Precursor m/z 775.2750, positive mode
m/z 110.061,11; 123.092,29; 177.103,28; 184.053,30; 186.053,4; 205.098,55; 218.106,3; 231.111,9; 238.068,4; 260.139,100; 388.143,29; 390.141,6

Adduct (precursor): [2M+H]+. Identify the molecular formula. C20H22ClN3O3. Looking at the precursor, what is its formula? C40H45Cl2N6O6+. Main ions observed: 260.139 C14H18N3O2+; 205.098 C11H13N2O2+; 184.053 C9H11ClNO+; 177.103 C10H13N2O+; 123.092 C7H11N2+; 110.061 C6H8NO+. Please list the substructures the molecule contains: amide, lactam, benzene ring, pyridine, aryl chloride. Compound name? 1-[2-(2-chlorophenoxy)ethyl]-N-ethyl-5-oxo-N-(pyridin-3-yl)pyrrolidine-3-carboxamide. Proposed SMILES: CCN(C(=O)C1CC(=O)N(CCOc2ccccc2Cl)C1)c1cccnc1. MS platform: Bruker timsTOF Pro 2. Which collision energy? 60 eV. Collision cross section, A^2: 262.5.
